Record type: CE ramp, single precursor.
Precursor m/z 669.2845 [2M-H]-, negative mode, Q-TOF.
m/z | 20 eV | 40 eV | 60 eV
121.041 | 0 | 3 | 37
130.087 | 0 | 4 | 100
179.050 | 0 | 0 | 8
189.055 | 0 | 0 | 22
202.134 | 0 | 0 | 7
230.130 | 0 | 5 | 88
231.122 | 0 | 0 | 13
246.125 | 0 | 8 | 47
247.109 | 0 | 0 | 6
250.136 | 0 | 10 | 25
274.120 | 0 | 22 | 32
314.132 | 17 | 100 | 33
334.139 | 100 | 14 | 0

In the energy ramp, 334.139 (C14H19F3N3O3-) starts as the base peak and 130.087 (C6H12NO2-) ends as it.
1. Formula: C14H20F3N3O3
2. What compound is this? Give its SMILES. CC(C)CC(NC(=O)CC(c1nccn1C)C(F)(F)F)C(=O)O
